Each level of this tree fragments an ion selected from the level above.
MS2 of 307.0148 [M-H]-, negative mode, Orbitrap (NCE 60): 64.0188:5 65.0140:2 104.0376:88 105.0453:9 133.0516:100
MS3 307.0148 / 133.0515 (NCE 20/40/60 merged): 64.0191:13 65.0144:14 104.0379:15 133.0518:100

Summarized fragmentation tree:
C13H9Cl2N4O-, minus C7H4Cl2O gives C6H5N4-
Question: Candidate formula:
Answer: C13H10Cl2N4O
Question: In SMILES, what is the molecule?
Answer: Oc1c(Cl)cc(Cl)cc1CNc1ccc2n[nH]nc2c1
